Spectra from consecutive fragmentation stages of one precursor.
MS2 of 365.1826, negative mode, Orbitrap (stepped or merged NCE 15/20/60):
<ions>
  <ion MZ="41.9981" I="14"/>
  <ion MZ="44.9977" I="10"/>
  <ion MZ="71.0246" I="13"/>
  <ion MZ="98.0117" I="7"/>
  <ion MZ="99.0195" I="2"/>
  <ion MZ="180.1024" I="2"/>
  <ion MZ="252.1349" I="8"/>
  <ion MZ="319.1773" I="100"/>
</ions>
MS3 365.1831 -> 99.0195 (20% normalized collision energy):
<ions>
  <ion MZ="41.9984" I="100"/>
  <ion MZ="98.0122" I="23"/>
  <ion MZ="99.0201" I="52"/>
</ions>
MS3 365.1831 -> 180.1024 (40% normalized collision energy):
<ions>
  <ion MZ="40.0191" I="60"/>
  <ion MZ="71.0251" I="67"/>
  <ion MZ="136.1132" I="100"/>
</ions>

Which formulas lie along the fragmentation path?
C17H25N4O5- -(C7H11N3O3)-> C10H14NO2-
- Which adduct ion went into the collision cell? [M+HCOO]-
- Composition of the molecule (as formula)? C16H24N4O3
- Structure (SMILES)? CC(NC(=O)C1CCCCC1)C(=O)NCc1nc(C2CC2)no1
